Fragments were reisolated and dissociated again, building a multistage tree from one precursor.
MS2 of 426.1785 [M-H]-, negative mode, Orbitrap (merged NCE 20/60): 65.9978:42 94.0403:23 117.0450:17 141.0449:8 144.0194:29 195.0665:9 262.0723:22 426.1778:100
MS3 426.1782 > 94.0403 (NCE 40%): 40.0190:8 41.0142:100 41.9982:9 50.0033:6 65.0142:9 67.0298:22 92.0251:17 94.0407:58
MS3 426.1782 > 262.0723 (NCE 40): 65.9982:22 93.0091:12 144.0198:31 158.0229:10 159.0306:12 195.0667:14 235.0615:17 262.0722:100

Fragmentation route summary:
C22H20N9O- -(C18H16N6O)-> C4H4N3-
C22H20N9O- -(C8H12N4)-> C14H8N5O-
Question: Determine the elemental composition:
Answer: C22H21N9O
Question: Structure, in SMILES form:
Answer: c1nc(Nc2ccccc2)cc(-n2cnc(C(=O)N3CCN(c4ncccn4)CC3)c2)n1
Question: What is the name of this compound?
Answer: N-PHENYL-6-{4-[4-(PYRIMIDIN-2-YL)PIPERAZINE-1-CARBONYL]-1H-IMIDAZOL-1-YL}PYRIMIDIN-4-AMINE
